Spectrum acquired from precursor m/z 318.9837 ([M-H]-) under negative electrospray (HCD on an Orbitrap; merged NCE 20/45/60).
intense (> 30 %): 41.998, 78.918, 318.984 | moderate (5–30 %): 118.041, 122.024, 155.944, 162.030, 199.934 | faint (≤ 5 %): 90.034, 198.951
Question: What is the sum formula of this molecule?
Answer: C12H9BrN4O2
Question: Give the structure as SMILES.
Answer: O=C(NNC(=O)c1cncc(Br)c1)c1cccnc1
